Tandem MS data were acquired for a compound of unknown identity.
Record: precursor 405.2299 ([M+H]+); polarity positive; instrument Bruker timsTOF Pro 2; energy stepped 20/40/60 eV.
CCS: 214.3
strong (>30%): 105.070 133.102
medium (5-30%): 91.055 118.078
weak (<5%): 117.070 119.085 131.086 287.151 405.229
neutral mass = 404.2212
precursor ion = C24H29N4O2+
fragments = 133.102 C10H13+, 105.070 C8H9+, 91.055 C7H7+
diagnostic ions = 91.055 = benzyl/tropylium
formula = C24H28N4O2
rdbe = 13
groups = amide, benzene ring, pyrazole
smiles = CC(C)c1ccc(Cn2nccc2NC(=O)C(=O)NC(C)(C)c2ccccc2)cc1
name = N'-(2-phenylpropan-2-yl)-N-(1-{[4-(propan-2-yl)phenyl]methyl}-1H-pyrazol-5-yl)ethanediamide
